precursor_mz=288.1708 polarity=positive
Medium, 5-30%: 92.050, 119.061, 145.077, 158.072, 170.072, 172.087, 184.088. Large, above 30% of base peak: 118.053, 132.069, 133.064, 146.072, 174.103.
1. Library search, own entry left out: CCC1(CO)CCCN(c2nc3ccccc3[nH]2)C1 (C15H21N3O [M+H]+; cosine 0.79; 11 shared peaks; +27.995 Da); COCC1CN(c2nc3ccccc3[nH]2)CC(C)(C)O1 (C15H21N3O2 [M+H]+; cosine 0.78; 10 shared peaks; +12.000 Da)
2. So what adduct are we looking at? [M+H]+
3. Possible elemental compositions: C16H21N3O2 (+0.5 ppm), C11H24F3N3S (-2.7 ppm), C11H22ClN7 (+3.5 ppm), C10H23F2N3O4 (-7.4 ppm), C12H17N9 (+9.9 ppm); 15 CHNOPSFCl formulas within 10 ppm
4. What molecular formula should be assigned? C16H21N3O2
5. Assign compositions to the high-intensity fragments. 174.103 C10H12N3+, 158.072 C9H8N3+, 146.072 C8H8N3+, 119.061 C7H7N2+, 118.053 C7H6N2+
6. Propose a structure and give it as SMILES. CC1CN(c2nc3ccccc3[nH]2)CC2(CCCOC2)O1
7. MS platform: Bruker timsTOF Pro 2
8. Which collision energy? 60 eV
9. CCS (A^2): 166.4
